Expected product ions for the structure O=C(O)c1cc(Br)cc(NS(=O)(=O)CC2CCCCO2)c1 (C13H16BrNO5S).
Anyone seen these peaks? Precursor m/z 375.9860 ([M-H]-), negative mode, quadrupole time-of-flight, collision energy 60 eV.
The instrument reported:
STRONG: [78.9178 [Br-]]
MEDIUM: [89.0260, 169.9585]
WEAK: [90.0338 [C6H4N-], 103.0402, 168.9534 [C6H4BrN-]]
